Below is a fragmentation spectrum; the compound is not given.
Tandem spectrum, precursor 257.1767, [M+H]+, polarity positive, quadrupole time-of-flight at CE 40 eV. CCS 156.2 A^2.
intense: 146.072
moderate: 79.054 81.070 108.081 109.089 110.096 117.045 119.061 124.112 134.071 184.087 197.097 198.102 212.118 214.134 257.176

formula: C15H20N4
smiles: Cc1ccnc(N2CC3CCN(C)CC3C2)c1C#N
